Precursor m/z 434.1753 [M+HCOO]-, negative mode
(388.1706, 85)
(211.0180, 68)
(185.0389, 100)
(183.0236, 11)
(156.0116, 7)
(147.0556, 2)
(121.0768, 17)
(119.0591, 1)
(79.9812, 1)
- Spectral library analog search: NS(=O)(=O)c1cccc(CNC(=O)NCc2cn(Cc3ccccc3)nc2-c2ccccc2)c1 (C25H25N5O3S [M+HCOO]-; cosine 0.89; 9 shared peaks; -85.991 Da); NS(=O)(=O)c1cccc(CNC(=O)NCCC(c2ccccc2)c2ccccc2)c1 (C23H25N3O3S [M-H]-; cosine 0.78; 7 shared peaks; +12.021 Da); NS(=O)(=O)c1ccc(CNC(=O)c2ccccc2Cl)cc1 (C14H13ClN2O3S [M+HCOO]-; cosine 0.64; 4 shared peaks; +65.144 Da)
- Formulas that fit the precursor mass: C20H27N3O3S (-0.6 ppm), C15H30F2NO6P (-2.0 ppm), C15H30F3N3OS2 (-2.9 ppm); 90 CHNOPSFCl formulas within 10 ppm
- Predicted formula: C20H27N3O3S
- Fragment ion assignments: 388.1706 C20H26N3O3S-; 211.0180 C8H7N2O3S-; 185.0389 C7H9N2O2S-; 183.0236 C7H7N2O2S-; 156.0116 C6H6NO2S-; 121.0768 C7H9N2-
- Predicted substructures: sulfonamide, urea, benzene ring
- Propose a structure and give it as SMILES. CC(C)C(CNC(=O)NCc1cccc(S(N)(=O)=O)c1)Cc1ccccc1
- Title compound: 1-(2-benzyl-3-methylbutyl)-3-[(3-sulfamoylphenyl)methyl]urea
- Which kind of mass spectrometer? Bruker timsTOF Pro 2
- Collision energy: 40 eV
- Collision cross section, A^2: 201.4
